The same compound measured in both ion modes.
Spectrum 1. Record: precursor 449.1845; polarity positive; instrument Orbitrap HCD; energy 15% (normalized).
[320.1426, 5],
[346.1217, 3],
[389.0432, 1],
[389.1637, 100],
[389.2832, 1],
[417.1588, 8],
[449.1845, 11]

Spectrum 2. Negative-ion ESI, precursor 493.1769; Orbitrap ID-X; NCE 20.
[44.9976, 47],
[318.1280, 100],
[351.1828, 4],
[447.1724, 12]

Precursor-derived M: 448.1772 from 449.1845 as [M+H]+, 448.1787 from 493.1769 as [M+HCOO]-.
1. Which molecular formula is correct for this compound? C21H28N4O5S
2. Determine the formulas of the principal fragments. from the [M+HCOO]- precursor, 447.1724 C21H27N4O5S-; 351.1828 C20H23N4O2-; 318.1280 C16H20N3O2S-; 44.9976 CHO2-
3. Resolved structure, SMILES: COC(=O)C(C)NC(=O)N1CCCN(C2=NS(=O)(=O)C(c3ccc(C)cc3)=C2C)CC1
4. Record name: METHYL N-({4-[4-METHYL-5-(4-METHYLPHENYL)-1,1-DIOXIDO-3-ISOTHIAZOLYL]-1,4-DIAZEPAN-1-YL}CARBONYL)ALANINATE
